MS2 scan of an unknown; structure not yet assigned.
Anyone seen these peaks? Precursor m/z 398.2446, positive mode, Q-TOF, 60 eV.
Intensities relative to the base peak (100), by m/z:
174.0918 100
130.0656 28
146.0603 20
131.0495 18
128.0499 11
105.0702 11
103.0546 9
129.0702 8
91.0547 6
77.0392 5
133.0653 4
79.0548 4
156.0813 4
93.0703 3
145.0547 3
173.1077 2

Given [M+H]+, one obtains M = 398.2446 - 1.0073 = 397.2373 Da.
Mass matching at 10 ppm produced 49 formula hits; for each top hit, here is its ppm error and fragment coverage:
C16H31N9OS +0.2 ppm, 100%
C23H31N3O3 +2.0 ppm, 99%
C17H32N7O2P +4.6 ppm, 99%
Tied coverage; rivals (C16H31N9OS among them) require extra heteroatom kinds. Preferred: C23H31N3O3, +2.0 ppm, RDBE 10.
Key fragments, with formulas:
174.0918 C11H12NO+, loss of C12H20N2O2
146.0603 C9H8NO+, loss of C14H24N2O2
131.0495 C9H7O+, loss of C14H25N3O2
130.0656 C9H8N+, loss of C14H24N2O3
129.0702 C10H9+, loss of C13H23N3O3
128.0499 C9H6N+, loss of C14H26N2O3
105.0702 C8H9+, loss of C15H23N3O3
103.0546 C8H7+, loss of C15H25N3O3
91.0547 C7H7+, loss of C16H25N3O3; benzyl/tropylium
Portions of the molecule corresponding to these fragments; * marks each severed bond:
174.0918 *CCN1CCc2ccccc2C1=O
146.0603 *N1CCc2ccccc2C1=O
131.0495 *CCc1ccccc1C(*)=O
105.0702 *CCc1ccccc1*
Spectrum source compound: c1cccc2c1CCN(CCNC(=O)N1CC3(CCC3)C1C1CCOCC1)C2=O, C23H31N3O3.
Note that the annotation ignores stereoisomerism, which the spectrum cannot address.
